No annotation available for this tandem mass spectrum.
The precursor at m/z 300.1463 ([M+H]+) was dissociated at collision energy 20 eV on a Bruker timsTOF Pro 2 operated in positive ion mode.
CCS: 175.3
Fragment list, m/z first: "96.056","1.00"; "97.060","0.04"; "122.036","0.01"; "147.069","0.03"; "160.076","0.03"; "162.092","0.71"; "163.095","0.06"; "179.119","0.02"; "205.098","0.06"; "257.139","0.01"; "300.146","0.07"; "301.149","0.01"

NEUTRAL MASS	299.1382
PRECURSOR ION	C15H18N5O2+
FRAGMENTS	205.098 C11H13N2O2+; 162.092 C10H12NO+; 96.056 C4H6N3+
FORMULA	C15H17N5O2
RDBE	10
GROUPS	methoxy; urea; pyridine
SMILES	COc1ccc(C(NC(=O)Nc2ccnnc2)C2CC2)cn1
